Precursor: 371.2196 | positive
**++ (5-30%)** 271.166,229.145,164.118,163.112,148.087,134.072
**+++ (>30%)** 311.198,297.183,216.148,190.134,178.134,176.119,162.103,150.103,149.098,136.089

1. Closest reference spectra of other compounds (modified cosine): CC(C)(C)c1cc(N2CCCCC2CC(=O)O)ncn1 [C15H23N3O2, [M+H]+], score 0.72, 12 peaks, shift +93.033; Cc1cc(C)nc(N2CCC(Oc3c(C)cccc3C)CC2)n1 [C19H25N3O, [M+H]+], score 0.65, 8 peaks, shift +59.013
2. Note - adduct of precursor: [M+H]+
3. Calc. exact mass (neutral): 370.2117
4. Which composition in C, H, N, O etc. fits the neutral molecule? C19H26N6O2
5. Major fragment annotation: 311.198 C17H23N6+; 176.119 C10H14N3+; 136.089 C7H10N3+
6. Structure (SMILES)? CC(C)(C)c1cc(N2CCC(c3nncn3C3CC3)CC2)nc(C(=O)O)n1
7. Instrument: Bruker timsTOF Pro 2
8. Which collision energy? 60 eV
9. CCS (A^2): 190.2
